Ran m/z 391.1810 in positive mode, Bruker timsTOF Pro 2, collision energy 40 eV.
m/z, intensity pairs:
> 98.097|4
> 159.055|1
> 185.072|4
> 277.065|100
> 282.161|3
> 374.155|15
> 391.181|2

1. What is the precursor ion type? [M+H]+
2. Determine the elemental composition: C19H26N4O3S
3. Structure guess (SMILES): Cc1nc2cc(C(=O)N3CCCCC3CN)ccc2n1C1CCS(=O)(=O)C1
